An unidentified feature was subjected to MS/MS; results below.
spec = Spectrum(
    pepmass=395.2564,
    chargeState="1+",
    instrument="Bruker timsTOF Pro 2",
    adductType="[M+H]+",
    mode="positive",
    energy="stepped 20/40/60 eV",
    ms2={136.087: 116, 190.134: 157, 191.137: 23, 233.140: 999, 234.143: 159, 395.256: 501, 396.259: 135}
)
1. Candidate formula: C22H30N6O
2. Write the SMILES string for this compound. Cc1cc(N2CCC(NC(=O)N3CCC(c4ccncc4)CC3)CC2)nc(C)n1
